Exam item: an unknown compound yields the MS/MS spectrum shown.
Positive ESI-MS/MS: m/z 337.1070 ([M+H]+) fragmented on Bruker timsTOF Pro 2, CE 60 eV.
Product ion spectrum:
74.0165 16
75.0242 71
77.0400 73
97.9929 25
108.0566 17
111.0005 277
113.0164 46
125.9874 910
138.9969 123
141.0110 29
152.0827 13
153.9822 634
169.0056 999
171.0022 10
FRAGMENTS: 169.0056 C8H6ClO2+, 113.0164 C6H6Cl+, 111.0005 C6H4Cl+, 77.0400 C6H5+, 75.0242 C6H3+
FORMULA: C15H17ClN4O3
SMILES: COc1cccc(Cl)c1C(=O)NCC1CCC(c2ncn[nH]2)O1
